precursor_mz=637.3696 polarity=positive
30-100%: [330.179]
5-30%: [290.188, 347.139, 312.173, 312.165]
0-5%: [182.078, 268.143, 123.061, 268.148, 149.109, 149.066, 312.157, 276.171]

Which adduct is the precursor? [2M+Na]+
State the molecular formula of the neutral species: C16H25N3O3
Which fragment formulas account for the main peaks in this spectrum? 330.179 C16H25N3NaO3+, 268.143 C14H19N3NaO+
What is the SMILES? CCCc1[nH]ccc1C(=O)N1CCCC1(COC)C(=O)NC
Which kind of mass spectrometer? Bruker timsTOF Pro 2
Energy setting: 60 eV
CCS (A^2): 244.9
